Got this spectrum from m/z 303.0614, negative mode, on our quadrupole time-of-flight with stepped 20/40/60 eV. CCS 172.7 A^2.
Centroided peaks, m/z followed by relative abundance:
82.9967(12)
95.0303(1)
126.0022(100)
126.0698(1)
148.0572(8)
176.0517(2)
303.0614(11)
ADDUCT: [M-H]-
NEUTRAL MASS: 304.0682
PRECURSOR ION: C15H12FN2O2S-
FRAGMENTS: 148.0572 C9H7FN-; 126.0022 C5H4NOS-
FORMULA: C15H13FN2O2S
RDBE: 10
GROUPS: amide; benzene ring; thiophene; aryl fluoride
SMILES: NC(=O)c1csc(C(=O)NC2CCc3ccc(F)cc32)c1
